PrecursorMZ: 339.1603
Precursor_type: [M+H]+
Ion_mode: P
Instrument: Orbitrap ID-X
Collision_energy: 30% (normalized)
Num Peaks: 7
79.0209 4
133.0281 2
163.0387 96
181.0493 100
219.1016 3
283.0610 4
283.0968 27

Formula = C21H22O4
Precursor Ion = C21H23O4+
Fragments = 283.0968 C17H15O4+; 219.1016 C13H15O3+; 163.0387 C9H7O3+
Np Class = Shikimates and Phenylpropanoids > Flavonoids
Smiles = COc1ccc(C(=O)C=Cc2ccc(O)cc2)c(O)c1CC=C(C)C
Name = 4-Hydroxyderricin
Reported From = Angelica keiskei, Angelica archangelica
